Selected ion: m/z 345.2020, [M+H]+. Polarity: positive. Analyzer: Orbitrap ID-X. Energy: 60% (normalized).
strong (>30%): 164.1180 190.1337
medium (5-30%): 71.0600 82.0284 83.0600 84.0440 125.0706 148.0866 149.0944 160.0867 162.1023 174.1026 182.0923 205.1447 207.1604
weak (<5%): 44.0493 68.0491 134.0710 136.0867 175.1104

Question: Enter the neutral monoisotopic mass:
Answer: 344.1961
Question: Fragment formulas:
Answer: 190.1337 C11H16N3+; 164.1180 C9H14N3+; 160.0867 C9H10N3+; 149.0944 C8H11N3+; 83.0600 C4H7N2+
Question: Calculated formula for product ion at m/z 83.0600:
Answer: C4H7N2+
Question: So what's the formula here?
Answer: C17H24N6O2
Question: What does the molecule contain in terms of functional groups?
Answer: aniline nitrogen; piperazine; pyrimidine
Question: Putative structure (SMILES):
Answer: n1cnc(C)c(CC)c1N1CCN(c2cc(=O)n(C)c(=O)n2C)CC1
